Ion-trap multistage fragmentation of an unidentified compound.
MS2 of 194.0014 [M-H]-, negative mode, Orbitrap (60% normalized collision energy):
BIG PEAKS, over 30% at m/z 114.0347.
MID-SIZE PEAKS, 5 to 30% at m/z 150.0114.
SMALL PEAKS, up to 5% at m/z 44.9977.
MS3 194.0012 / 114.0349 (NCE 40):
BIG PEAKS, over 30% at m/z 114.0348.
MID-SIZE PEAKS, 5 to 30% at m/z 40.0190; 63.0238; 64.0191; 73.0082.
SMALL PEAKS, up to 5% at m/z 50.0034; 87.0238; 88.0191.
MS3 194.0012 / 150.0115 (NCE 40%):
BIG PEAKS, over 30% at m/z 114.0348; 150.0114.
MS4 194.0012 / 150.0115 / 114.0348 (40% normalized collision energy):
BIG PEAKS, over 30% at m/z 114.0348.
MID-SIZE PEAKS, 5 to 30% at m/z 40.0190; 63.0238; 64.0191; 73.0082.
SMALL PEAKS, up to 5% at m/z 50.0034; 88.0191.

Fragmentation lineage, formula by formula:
C9H5ClNO2-, minus CHClO2 gives C8H4N-
C9H5ClNO2-, minus CO2 gives C8H5ClN-, minus ClH gives C8H4N-
{"formula": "C9H6ClNO2", "class": "Organoheterocyclic compounds > Indoles and derivatives", "name": "5-Chloroindole-2-carboxylic acid", "smiles": "O=C(O)c1cc2cc(Cl)ccc2[nH]1"}
